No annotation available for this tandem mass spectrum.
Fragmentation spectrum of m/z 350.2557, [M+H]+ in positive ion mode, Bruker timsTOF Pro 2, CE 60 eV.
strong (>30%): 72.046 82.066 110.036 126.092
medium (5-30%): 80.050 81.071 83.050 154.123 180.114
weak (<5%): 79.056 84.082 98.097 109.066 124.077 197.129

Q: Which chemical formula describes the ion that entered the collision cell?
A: C18H32N5O2+
Q: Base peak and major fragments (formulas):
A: 110.036 C4H4N3O+; 82.066 C5H8N+; 72.046 C3H6NO+
Q: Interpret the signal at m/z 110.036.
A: C4H4N3O+
Q: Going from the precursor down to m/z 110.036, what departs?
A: C14H28N2O
Q: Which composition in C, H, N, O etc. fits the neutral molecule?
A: C18H31N5O2
Q: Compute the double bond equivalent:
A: 6
Q: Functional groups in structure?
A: amide, urea, piperidine, pyrazole
Q: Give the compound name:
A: 4-[(dimethylcarbamoyl)methyl]-N-[1-(3-methylbutyl)-1H-pyrazol-3-yl]piperidine-1-carboxamide
Q: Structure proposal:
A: CC(C)CCn1ccc(NC(=O)N2CCC(CC(=O)N(C)C)CC2)n1
